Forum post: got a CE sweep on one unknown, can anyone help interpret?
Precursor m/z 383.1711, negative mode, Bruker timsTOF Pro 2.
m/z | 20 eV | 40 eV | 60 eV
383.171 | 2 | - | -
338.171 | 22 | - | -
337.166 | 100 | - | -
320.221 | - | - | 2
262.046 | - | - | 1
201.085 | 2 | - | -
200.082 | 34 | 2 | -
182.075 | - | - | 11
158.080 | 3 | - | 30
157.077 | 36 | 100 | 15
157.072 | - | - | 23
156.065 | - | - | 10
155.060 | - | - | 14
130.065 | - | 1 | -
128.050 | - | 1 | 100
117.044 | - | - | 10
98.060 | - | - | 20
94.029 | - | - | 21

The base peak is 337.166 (C19H21N4O2-) when the collision energy is low and 128.050 (C9H6N-) when it is high.
adduct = [M+HCOO]-
fragments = 337.166 C19H21N4O2-; 200.082 C11H10N3O-; 157.077 C10H9N2-; 155.060 C10H7N2-; 128.050 C9H6N-; 117.044 C7H5N2-; 98.060 C5H8NO-; 94.029 C5H4NO-
formula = C19H22N4O2
smiles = CCc1noc(CC)c1CNC(=O)NCc1ccc2ncccc2c1
